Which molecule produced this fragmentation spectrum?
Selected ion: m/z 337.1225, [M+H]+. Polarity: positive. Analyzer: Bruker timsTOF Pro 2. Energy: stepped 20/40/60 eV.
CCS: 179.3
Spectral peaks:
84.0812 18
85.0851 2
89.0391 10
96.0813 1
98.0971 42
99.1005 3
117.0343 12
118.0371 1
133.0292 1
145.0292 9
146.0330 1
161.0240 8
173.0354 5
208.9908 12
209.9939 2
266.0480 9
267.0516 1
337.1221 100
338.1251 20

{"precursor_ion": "C16H21N2O4S+", "formula": "C16H20N2O4S", "groups": "tertiary amine; sulfonamide; benzene ring; pyrrolidine", "smiles": "CN(CCN1CCCC1)S(=O)(=O)c1ccc2oc(=O)ccc2c1"}
